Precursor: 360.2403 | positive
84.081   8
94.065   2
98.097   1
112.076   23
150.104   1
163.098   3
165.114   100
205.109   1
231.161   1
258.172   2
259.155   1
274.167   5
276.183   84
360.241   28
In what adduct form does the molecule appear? [M+H]+
Determine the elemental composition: C19H29N5O2
What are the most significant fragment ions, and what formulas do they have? 276.183 C14H22N5O+; 274.167 C14H20N5O+; 165.114 C8H13N4+; 163.098 C8H11N4+; 112.076 C6H10NO+; 84.081 C5H10N+
Neutral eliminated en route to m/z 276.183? C5H8O
Report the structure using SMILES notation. CC(C)(C)C(=O)N1CCC(C(=O)Nc2cncnc2N2CCCC2)CC1
So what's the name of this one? 1-(2,2-dimethylpropanoyl)-N-[4-(pyrrolidin-1-yl)pyrimidin-5-yl]piperidine-4-carboxamide
Which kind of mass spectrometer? Bruker timsTOF Pro 2
Collision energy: 40 eV
Collision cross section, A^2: 185.0
